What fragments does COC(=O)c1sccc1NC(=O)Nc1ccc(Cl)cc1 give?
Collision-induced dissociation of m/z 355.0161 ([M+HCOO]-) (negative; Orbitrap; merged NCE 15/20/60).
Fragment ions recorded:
dominant [above 30% of base peak] at m/z 156.0123 [C6H6NO2S-].
intermediate [5-30%] at m/z 309.0102 [C13H10ClN2O3S-] 140.9892 96.9992 [C4H3NS-] 95.9913 [C4H2NS-] 83.9912.
minor [below 5%] at m/z 123.9864 [C5H2NOS-] 98.0070 [C4H4NS-] 126.0118 [C6H5ClN-].
